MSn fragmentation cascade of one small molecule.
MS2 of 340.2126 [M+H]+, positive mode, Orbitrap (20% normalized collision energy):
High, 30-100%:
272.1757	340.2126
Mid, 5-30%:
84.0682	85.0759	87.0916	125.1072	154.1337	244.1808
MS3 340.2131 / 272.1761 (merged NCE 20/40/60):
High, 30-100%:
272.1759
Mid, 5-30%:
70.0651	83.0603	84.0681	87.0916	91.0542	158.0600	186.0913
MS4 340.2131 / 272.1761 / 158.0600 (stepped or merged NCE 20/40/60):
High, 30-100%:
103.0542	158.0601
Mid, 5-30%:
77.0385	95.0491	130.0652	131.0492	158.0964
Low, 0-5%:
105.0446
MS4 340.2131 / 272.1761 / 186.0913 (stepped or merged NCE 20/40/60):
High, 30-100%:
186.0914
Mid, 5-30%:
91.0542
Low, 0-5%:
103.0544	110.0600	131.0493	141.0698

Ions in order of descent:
C19H26N5O+, minus C3H4N2 gives C16H22N3O+, minus C6H14N2 gives C10H8NO+
C19H26N5O+, minus C3H4N2 gives C16H22N3O+, minus C4H10N2 gives C12H12NO+
Write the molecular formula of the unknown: C19H25N5O. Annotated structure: O=C(C(c1ccccc1)n1cccn1)N1CCC(N2CCNCC2)C1.
